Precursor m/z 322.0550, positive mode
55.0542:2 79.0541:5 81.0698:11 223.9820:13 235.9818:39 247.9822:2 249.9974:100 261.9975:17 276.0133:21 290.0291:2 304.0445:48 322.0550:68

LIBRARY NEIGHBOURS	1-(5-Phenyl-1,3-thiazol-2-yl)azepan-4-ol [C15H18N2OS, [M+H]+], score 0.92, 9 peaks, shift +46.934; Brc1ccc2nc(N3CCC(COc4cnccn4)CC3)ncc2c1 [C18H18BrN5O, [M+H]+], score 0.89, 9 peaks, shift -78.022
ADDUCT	[M+H]+
FORMULA	C14H16BrN3O
NEUTRAL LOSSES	H2O (water) to 304.0445
SMILES	OCC1CCCN(c2ncc3cc(Br)ccc3n2)C1
NAME	[1-(6-bromoquinazolin-2-yl)piperidin-3-yl]methanol
INSTRUMENT	Orbitrap ID-X
COLLISION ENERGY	NCE 45
